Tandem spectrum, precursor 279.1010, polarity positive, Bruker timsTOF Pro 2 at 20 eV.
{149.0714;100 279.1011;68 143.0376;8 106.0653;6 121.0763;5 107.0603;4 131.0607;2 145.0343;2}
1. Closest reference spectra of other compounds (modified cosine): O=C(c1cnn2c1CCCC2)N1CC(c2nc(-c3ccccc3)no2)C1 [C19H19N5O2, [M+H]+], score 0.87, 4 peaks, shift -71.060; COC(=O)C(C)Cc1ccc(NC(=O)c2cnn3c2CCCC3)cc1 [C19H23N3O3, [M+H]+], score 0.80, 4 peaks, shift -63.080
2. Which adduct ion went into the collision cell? [M+H]+
3. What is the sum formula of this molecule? C13H15ClN4O
4. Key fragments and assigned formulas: 149.0714 C8H9N2O+, 143.0376 C6H8ClN2+, 121.0763 C7H9N2+, 107.0603 C6H7N2+
5. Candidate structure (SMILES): Cc1nn(CC(=O)NCc2ccncc2)c(C)c1Cl
6. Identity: 2-(4-chloro-3,5-dimethyl-1H-pyrazol-1-yl)-N-[(pyridin-4-yl)methyl]acetamide
